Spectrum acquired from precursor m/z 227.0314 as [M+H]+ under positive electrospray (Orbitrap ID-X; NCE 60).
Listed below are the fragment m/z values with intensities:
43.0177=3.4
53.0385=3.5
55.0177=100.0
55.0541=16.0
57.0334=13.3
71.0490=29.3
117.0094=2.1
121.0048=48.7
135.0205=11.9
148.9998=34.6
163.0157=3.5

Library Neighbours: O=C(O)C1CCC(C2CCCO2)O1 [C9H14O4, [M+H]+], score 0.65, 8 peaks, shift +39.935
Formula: C6H11O7P
Fragments: 148.9998 C4H6O4P+, 121.0048 C3H6O3P+, 55.0177 C3H3O+
Smiles: O=C(O)CCC(CP(=O)(O)O)C(=O)O
